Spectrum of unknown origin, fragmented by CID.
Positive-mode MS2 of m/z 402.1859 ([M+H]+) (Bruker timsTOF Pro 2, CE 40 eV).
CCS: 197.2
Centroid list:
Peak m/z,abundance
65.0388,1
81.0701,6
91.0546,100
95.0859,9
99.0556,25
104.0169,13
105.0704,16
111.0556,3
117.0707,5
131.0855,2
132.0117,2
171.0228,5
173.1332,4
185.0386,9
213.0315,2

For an [M+H]+ ion, the uncharged species has mass 402.1859 - 1.0073 = 401.1786 Da.
There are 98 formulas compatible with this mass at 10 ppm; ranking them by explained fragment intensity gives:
C18H28FN3O4S +0.4 ppm, 100%
C19H21F2N7O +2.6 ppm, 100%
C21H27N3O3S +3.3 ppm, 100%
C16H22F3N7O2 -0.2 ppm, 99%
Coverage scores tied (C21H27N3O3S, C19H21F2N7O); formula set to C21H27N3O3S (+3.3 ppm, RDBE 10).
The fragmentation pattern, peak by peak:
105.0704 C8H9+, loss of C13H19N3O3S
104.0169 C3H6NOS+, loss of C18H22N2O2
99.0556 C4H7N2O+, loss of C17H21NO2S
95.0859 C7H11+, loss of C14H17N3O3S
91.0546 C7H7+, loss of C14H21N3O3S; benzyl/tropylium
ID: Cc1cc(NC(=O)CSCC(=O)NC(c2ccccc2)C2CCCCC2)no1  FORMULA: C21H27N3O3S
